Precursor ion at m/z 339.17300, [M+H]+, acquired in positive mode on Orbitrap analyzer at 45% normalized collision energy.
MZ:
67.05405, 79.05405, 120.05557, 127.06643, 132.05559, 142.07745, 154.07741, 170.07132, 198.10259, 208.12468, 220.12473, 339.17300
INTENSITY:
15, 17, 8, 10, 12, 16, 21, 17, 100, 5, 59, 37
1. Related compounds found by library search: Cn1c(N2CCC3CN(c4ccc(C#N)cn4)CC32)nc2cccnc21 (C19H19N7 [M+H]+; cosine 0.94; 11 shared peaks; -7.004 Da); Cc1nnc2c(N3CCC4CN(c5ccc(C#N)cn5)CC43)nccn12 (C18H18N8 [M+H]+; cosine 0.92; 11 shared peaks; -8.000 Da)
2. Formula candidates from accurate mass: C15H28FO5P (-0.3 ppm), C18H19FN6 (+0.6 ppm), C17H26N2O3S (-2.0 ppm), C18H27O4P (+3.0 ppm); 21 CHNOPSFCl formulas within 5 ppm
3. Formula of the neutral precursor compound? C18H19FN6
4. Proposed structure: CCc1ncnc(N2CCC3CN(c4ccc(C#N)cn4)CC32)c1F
